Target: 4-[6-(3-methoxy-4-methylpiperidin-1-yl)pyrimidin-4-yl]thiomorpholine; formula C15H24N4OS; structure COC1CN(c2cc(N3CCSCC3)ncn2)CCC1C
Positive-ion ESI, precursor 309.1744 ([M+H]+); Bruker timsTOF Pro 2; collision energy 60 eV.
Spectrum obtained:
249.1172 (100), 175.0983 (86), 189.1141 (66), 153.0486 (64), 209.0858 (62), 235.1558 (46), 161.0835 (45), 181.0557 (43), 135.0675 (41), 149.0823 (40), 203.1295 (37), 234.0934 (35), 153.0239 (30), 235.1008 (24), 217.1450 (22), 221.0861 (22), 179.0398 (22), 93.0450 (18), 207.0707 (16), 119.0608 (16)
Ion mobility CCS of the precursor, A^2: 175.3
